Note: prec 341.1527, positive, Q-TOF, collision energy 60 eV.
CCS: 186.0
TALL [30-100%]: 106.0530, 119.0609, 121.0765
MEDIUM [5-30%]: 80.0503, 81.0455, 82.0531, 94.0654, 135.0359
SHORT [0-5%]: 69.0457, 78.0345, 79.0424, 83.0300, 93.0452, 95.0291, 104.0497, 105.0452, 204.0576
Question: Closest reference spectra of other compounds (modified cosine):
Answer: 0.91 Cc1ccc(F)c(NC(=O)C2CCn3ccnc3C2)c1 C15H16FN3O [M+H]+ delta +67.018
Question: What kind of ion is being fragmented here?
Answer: [M+H]+
Question: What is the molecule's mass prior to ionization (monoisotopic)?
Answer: 340.1448
Question: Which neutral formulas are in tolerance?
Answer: C14H26F2N2OS2 (-0.1 ppm), C19H21ClN4 (-0.1 ppm), C15H26ClFO5 (+0.4 ppm), C17H17FN6O (+1.9 ppm), C18H25ClO4 (+3.8 ppm); 59 CHNOPSFCl formulas within 10 ppm
Question: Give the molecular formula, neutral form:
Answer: C17H17FN6O
Question: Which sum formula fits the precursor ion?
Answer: C17H18FN6O+
Question: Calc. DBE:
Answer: 12
Question: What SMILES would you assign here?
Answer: Cc1nc(C(=O)NC2CC(C)n3ccnc32)nn1-c1ccc(F)cc1
